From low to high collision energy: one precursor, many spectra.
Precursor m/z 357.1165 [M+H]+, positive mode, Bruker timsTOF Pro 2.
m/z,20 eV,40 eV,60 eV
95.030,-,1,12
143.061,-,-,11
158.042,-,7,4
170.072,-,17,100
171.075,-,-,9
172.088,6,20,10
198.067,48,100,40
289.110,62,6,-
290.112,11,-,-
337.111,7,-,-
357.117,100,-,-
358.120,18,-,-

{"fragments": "198.067 C11H8N3O+; 95.030 C6H4F+", "formula": "C18H14F2N4O2", "smiles": "O=C(Nc1cccc(OC(F)F)c1)c1ccc(Nc2ncccn2)cc1", "name": "N-[3-(difluoromethoxy)phenyl]-4-[(pyrimidin-2-yl)amino]benzamide"}
